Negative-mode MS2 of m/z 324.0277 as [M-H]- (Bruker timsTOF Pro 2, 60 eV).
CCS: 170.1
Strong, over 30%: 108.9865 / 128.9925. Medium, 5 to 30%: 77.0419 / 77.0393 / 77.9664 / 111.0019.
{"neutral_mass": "325.0340", "precursor_ion": "C15H12ClFNO2S-", "fragments": "128.9925 C6H3ClF-; 77.9664 NO2S-; 77.0393 C6H5-", "formula": "C15H13ClFNO2S", "rdbe": "9", "groups": "sulfonamide; benzene ring; aryl fluoride; aryl chloride", "smiles": "O=S(=O)(NC1CCc2ccccc21)c1ccc(Cl)cc1F", "name": "4-chloro-N-(2,3-dihydro-1H-inden-1-yl)-2-fluorobenzene-1-sulfonamide"}
